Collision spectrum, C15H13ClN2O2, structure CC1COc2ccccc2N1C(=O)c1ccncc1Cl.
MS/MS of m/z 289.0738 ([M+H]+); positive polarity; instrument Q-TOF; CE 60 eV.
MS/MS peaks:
78.035[36] 113.003[100] 134.061[9] 155.061[26] 156.068[15] 168.069[11] 184.064[9]
CCS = 164.4
